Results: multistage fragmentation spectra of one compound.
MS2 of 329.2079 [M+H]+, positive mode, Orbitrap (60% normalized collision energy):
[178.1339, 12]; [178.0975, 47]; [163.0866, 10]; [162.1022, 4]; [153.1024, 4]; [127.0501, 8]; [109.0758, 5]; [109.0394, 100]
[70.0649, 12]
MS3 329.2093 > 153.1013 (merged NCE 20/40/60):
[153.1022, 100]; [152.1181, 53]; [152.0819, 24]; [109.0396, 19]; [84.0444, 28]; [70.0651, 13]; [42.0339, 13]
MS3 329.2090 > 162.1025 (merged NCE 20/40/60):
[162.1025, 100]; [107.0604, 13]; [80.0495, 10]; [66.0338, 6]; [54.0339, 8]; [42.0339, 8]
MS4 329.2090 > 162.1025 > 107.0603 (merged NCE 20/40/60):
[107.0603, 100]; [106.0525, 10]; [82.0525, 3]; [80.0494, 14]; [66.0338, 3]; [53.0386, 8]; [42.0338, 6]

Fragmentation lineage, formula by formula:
C17H25N6O+ -(C8H13N3O)-> C9H12N3+ -(C3H5N)-> C6H7N2+
Molecular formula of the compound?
C17H24N6O
Elucidated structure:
Cc1cc(N2CCN(C(=O)c3ccnn3C)CC2)nc(C(C)C)n1
